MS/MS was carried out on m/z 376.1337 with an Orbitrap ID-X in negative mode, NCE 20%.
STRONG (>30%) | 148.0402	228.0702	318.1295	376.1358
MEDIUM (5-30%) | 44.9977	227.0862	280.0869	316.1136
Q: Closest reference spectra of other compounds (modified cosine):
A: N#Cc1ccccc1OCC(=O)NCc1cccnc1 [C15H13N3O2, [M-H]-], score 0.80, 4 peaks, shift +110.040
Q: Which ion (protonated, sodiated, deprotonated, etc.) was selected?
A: [M-H]-
Q: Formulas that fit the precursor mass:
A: C18H23N3O4S (+0.1 ppm), C15H21F2N3O6 (+3.0 ppm), C17H28ClNO4S (-4.7 ppm); 54 CHNOPSFCl formulas within 5 ppm
Q: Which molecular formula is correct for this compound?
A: C18H23N3O4S
Q: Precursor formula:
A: C18H22N3O4S-
Q: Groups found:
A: amide; sulfonamide; benzene ring; pyridine
Q: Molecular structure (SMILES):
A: c1cc(CNC(=O)COc2ccc(S(=O)(=O)NC(C)CC)cc2)ccn1
